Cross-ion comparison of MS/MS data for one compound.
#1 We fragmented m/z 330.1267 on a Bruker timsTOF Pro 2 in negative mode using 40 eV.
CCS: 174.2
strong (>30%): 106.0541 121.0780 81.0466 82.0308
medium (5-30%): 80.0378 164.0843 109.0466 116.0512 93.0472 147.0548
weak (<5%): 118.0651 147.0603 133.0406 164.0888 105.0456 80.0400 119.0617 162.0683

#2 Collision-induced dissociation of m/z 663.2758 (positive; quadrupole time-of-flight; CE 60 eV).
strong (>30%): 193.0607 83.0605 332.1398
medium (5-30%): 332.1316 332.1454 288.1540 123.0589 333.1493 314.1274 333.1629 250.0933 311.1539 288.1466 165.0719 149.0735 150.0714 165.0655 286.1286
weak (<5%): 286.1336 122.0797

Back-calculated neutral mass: 331.1340 from 330.1267 as [M-H]-; 331.1343 from 663.2758 as [2M+H]+.
Empirical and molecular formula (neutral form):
C17H18FN3O3
Major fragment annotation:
from the [2M+H]+ precursor, 193.0607 C9H9N2O3+, 165.0655 C8H9N2O2+, 150.0714 C9H9FN+, 123.0589 C8H8F+, 83.0605 C4H7N2+
Candidate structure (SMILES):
OC(=O)C1CC(=O)N(CCc2ccccc2F)C1c1nccn1C
